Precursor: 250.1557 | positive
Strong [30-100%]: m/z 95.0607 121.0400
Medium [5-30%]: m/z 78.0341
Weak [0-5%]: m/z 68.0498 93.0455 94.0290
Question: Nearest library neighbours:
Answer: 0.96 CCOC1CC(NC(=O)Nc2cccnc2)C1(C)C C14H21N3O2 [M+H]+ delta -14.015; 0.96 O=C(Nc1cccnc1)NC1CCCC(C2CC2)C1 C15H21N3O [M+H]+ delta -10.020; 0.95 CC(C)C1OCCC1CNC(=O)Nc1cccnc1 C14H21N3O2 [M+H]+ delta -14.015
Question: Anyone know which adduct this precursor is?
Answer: [M+H]+
Question: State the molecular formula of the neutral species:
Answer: C13H19N3O2
Question: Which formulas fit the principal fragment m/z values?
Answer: 121.0400 C6H5N2O+, 95.0607 C5H7N2+, 78.0341 C5H4N+
Question: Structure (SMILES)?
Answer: C1CCC(C)(CO)C1NC(=O)Nc1cccnc1
Question: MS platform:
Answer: Bruker timsTOF Pro 2
Question: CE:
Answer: 40 eV
Question: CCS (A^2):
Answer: 160.5
